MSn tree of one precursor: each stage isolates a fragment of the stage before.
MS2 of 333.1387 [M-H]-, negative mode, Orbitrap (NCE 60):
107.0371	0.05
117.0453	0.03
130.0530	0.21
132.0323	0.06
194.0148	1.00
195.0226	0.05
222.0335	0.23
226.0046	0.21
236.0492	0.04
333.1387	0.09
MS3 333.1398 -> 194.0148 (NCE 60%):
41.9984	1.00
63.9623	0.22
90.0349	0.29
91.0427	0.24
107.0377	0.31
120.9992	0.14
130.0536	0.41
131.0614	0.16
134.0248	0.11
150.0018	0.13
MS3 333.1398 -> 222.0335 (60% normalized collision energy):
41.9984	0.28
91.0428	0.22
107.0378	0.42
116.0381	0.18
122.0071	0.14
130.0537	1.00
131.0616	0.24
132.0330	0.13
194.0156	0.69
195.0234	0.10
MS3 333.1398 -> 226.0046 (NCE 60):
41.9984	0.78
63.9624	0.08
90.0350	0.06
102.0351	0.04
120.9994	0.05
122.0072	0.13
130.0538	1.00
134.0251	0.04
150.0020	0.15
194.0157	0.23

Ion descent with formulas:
C16H21N4O2S- -(C8H15N2)-> C8H6N2O2S-
C16H21N4O2S- -(C7H13N)-> C9H8N3O2S-
formula: C16H22N4O2S
smiles: O=S1(=O)N=C(CN2CCN(CC3CC3)CC2)Nc2ccccc21
